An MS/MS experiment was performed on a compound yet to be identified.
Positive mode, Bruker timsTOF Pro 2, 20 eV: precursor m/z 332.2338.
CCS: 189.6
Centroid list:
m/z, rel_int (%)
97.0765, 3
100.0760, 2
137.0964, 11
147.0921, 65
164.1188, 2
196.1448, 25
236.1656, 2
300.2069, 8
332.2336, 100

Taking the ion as [M+H]+, the neutral mass is 332.2338 - 1.0073 = 331.2265 Da.
Only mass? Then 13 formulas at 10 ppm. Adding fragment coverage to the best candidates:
C19H29N3O2 +1.6 ppm, 100%
C16H30FN3O3 -1.8 ppm, 35%
C12H26FN9O +6.3 ppm, 43%
C15H25N9 +9.8 ppm, 81%
m/z 300.2069 -> C18H26N3O+ (from C19H29N3O2); no match within C15H25N9.
Formula C19H29N3O2 matches the most product ion signal (+1.6 ppm, 7 rings plus double bonds).
Consistent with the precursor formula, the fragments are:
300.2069 C18H26N3O+, loss of methanol (CH4O)
196.1448 C10H18N3O+, loss of C9H12O
147.0921 C9H11N2+, loss of C10H19NO2
137.0964 C9H13O+, loss of C10H17N3O
97.0765 C5H9N2+, loss of C14H21NO2
The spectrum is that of 1-[(2S,4R)-2-(4,5-dimethyl-1H-imidazol-2-yl)-4-methoxypyrrolidin-1-yl]-2-(4-methylcyclohexylidene)ethan-1-one, C19H29N3O2, SMILES COC1CC(c2nc(C)c(C)[nH]2)N(C(=O)C=C2CCC(C)CC2)C1.
